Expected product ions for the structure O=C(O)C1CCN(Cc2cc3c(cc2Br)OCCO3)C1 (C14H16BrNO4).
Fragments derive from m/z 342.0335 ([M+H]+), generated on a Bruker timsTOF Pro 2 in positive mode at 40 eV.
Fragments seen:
92.062  0.025 / 198.976  0.055 / 200.955  0.079 / 226.970  1.000
Collision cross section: 165.8
